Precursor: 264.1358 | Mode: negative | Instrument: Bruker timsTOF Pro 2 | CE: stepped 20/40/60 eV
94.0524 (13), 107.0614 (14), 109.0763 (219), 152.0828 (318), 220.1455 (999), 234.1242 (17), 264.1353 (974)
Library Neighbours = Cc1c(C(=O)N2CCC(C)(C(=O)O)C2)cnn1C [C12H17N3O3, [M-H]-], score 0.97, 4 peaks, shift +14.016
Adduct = [M-H]-
Neutral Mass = 265.1426
Formula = C13H19N3O3
Precursor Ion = C13H18N3O3-
Fragments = 220.1455 C12H18N3O-, 152.0828 C7H10N3O-, 109.0763 C6H9N2-
Smiles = Cc1nn(C)c(C)c1C(=O)N1CCC(C)(C(=O)O)C1
Name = 3-methyl-1-(1,3,5-trimethyl-1H-pyrazole-4-carbonyl)pyrrolidine-3-carboxylic acid
